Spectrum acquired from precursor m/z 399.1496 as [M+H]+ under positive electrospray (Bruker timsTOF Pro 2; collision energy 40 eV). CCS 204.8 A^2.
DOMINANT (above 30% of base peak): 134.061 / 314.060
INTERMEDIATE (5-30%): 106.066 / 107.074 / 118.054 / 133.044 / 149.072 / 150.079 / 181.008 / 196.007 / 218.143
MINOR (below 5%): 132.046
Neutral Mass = 398.1413
Formula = C20H22N4O3S
Fragments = 314.060 C15H12N3O3S+, 218.143 C13H18N2O+, 196.007 C8H6NO3S+, 181.008 C7H5N2O2S+, 134.061 C8H8NO+, 118.054 C7H6N2+, 107.074 C7H9N+, 106.066 C7H8N+
Groups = amide; aniline nitrogen; sulfonamide; benzene ring; pyridine
Smiles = c1(C)cc(C(=O)NC2CCCC2)ccc1NS(=O)(=O)c1c[nH]c2ncccc12
